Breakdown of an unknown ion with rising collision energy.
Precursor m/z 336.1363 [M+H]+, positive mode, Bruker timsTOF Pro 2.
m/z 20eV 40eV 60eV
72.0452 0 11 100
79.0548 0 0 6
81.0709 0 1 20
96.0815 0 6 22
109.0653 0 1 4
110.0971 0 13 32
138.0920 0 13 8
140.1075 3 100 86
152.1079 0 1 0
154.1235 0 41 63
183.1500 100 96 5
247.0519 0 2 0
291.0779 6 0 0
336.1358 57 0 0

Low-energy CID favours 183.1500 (C10H19N2O+), whereas high-energy CID favours 72.0452 (C3H6NO+).
formula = C14H20F3N3OS
smiles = CN(C)C(=O)CC1CCN(Cc2ncc(C(F)(F)F)s2)CC1
